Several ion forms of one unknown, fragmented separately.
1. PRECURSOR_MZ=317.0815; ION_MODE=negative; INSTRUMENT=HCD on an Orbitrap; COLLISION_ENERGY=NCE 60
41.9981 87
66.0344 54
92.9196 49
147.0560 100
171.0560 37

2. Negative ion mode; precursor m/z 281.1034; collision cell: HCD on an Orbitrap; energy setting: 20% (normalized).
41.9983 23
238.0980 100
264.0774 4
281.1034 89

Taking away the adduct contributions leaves 282.1121 from 317.0815 as [M+Cl]-; 282.1107 from 281.1034 as [M-H]-.
1. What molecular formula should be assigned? C15H14N4O2
2. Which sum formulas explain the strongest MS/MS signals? from the [M+Cl]- precursor, 171.0560 C10H7N2O-; 147.0560 C8H7N2O-; 66.0344 C4H4N-; 41.9981 CNO-
3. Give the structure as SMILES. CC(=C1C(=O)Nc2ccc(NC(N)=O)cc21)c1ccc[nH]1
